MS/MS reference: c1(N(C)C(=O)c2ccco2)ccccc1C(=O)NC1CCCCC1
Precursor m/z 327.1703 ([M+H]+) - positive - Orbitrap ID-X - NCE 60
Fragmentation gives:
- 228.065 | 16
- 144.080 | 3
- 133.076 | 2
- 108.044 | 5
- 95.012 | 100
